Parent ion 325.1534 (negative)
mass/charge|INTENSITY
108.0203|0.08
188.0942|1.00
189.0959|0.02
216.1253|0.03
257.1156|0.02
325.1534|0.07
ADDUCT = [M-H]-
FORMULA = C15H18N8O
FRAGMENTS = 188.0942 C9H10N5-, 108.0203 C4H2N3O-
RDBE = 11
SMILES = Cc1cc(C)nc(-n2nccc2NC(=O)NCCn2cccn2)n1
INSTRUMENT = Bruker timsTOF Pro 2
COLLISION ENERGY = 20 eV
CCS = 180.7
